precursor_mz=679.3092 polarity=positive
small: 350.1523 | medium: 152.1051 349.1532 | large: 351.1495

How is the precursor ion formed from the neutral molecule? [2M+Na]+
Formula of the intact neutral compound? C16H22F2N2O3
Putative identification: N-[2-(2,4-difluorophenoxy)ethyl]-2-(2-hydroxypropan-2-yl)pyrrolidine-1-carboxamide
Best-matching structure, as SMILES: CC(C)(O)C1CCCN1C(=O)NCCOc1ccc(F)cc1F
MS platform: Bruker timsTOF Pro 2
Energy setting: 40 eV
CCS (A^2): 251.3
